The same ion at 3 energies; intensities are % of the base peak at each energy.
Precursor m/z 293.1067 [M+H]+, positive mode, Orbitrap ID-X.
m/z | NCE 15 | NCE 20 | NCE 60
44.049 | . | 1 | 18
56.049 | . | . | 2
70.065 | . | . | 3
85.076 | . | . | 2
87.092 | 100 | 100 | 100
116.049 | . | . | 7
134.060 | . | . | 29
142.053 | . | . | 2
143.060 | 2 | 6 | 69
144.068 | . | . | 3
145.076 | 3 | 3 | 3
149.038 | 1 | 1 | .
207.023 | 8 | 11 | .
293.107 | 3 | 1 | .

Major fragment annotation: 207.023 C9H7N2O2S+, 143.060 C9H7N2+, 87.092 C4H11N2+, 44.049 C2H6N+. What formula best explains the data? C13H16N4O2S. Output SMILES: c1cnc2c(NS(=O)(=O)N3CCNCC3)cccc2c1.
